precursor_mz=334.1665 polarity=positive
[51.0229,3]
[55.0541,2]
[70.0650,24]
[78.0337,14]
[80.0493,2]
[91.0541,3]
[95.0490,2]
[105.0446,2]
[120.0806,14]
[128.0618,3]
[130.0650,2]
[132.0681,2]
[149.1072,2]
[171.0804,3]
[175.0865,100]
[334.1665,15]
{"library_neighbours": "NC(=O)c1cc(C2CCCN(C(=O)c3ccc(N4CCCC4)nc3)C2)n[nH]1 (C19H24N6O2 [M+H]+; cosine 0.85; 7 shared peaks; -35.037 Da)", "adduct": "[M+H]+", "candidate_formulas": "C19H19N5O (+0.8 ppm), C15H24FNO6 (+1.4 ppm), C9H25F2N7S2 (+3.4 ppm), C14H19F4N5 (+4.7 ppm); 19 CHNOPSFCl formulas within 5 ppm", "formula": "C19H19N5O", "fragments": "175.0865 C10H11N2O+, 78.0337 C5H4N+, 70.0650 C4H8N+, 51.0229 C4H3+", "smiles": "O=C(Nc1cccc(-c2ccn[nH]2)c1)c1ccc(N2CCCC2)nc1", "instrument": "Orbitrap ID-X, MSn scans merged into one pseudo-MS2", "collision_energy": "stepped or merged NCE 20/40/45/60"}
